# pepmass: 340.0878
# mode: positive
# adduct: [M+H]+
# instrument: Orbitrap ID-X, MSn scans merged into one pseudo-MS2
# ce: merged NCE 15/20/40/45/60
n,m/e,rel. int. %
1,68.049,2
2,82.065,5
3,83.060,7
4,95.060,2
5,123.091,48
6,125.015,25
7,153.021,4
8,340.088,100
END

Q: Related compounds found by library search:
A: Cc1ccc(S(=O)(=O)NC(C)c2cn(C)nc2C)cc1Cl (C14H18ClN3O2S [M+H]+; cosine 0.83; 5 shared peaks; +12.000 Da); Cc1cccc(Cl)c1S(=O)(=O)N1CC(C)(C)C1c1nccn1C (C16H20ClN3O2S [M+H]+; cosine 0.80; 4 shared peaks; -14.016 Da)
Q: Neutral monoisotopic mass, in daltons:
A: 339.0808
Q: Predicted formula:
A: C15H18ClN3O2S
Q: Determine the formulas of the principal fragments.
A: 125.015 C7H6Cl+; 123.091 C7H11N2+; 83.060 C4H7N2+
Q: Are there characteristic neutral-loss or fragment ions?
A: 125.015 = chlorobenzyl
Q: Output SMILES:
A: Cc1c(Cl)cccc1S(=O)(=O)N1CC(Cn2ccnc2C)C1
Q: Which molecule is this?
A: 1-{[1-(3-chloro-2-methylbenzenesulfonyl)azetidin-3-yl]methyl}-2-methyl-1H-imidazole
